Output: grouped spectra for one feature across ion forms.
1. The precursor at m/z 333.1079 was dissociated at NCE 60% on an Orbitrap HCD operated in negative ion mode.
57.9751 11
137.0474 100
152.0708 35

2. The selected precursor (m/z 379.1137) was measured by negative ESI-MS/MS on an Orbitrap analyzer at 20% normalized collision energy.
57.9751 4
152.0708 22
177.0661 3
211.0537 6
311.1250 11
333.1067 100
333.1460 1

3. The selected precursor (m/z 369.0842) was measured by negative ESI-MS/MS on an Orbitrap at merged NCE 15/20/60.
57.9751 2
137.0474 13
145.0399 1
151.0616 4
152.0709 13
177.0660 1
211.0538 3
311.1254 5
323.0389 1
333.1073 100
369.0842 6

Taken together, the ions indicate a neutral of 334.1152 from 333.1079 as [M-H]-, 334.1155 from 379.1137 as [M+HCOO]-, 334.1148 from 369.0842 as [M+Cl]-.
formula: C17H19FN2O2S
fragments: from the [M-H]- precursor, 57.9751 CNS-
name: 1-(3,5-dimethoxyphenyl)-3-[2-(4-fluorophenyl)ethyl]thiourea
smiles: COc1cc(NC(=S)NCCc2ccc(F)cc2)cc(OC)c1
